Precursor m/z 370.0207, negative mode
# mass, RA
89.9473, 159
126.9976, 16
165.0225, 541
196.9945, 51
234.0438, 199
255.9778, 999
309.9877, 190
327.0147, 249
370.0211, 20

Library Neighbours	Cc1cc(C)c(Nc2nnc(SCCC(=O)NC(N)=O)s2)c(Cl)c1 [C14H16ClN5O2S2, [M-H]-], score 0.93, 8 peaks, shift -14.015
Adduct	[M-H]-
Candidate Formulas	C13H14ClN5O2S2 (+0.6 ppm), C14HF4N9 (-3.0 ppm), C16H4F3N5O3 (+3.6 ppm), C18H11ClFN3OS (-4.2 ppm); 157 CHNOPSFCl formulas within 10 ppm
Formula	C13H14ClN5O2S2
Rdbe	9
Smiles	Cc1ccc(Nc2nnc(SCCC(=O)NC(N)=O)s2)cc1Cl
Instrument	Bruker timsTOF Pro 2
Collision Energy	20/40/60 eV combined
Ccs	183.5
